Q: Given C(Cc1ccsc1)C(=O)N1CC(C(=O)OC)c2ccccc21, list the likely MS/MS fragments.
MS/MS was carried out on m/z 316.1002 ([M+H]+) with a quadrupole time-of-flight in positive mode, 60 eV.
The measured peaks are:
{68.980:27; 77.039:45 (C6H5+); 91.055:352 (C7H7+); 97.011:1000 (C5H5S+); 111.026:211 (C6H7S+); 117.058:82 (C8H7N+); 118.065:770 (C8H8N+)}
